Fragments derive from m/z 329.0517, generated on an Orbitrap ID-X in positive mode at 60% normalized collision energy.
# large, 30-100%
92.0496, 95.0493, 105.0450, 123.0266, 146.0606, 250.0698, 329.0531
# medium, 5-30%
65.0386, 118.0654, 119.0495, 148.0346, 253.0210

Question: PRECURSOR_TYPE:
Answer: [M+H]+
Question: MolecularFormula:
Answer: C17H13ClN2OS
Question: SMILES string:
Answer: c1(Cl)c(Sc2ccc(C)cc2)cnn(-c2ccccc2)c1=O
